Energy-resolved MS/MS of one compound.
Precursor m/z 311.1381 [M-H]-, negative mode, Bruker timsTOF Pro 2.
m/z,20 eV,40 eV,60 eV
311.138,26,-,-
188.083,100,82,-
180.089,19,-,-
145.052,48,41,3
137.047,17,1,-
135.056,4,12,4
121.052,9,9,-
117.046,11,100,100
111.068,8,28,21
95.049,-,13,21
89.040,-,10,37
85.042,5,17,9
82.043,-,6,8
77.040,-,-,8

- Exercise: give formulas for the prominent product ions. 145.052 C7H5N4-, 137.047 C5H5N4O-, 111.068 C4H7N4-
- What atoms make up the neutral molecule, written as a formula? C14H16N8O
- Identify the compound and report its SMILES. Cc1nc(CNC(=O)C(C)n2nnc(-c3ccccc3)n2)n[nH]1
